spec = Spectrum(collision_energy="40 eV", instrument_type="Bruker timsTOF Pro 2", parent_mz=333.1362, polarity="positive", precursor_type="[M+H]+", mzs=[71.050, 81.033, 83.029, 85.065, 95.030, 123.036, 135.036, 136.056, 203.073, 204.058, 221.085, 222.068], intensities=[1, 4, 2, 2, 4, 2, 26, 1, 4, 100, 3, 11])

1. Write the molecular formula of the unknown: C16H17FN4O3
2. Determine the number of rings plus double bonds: 10
3. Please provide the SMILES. COC(=O)C1CC(NC(=O)c2nc(C)n(-c3ccc(F)cc3)n2)C1
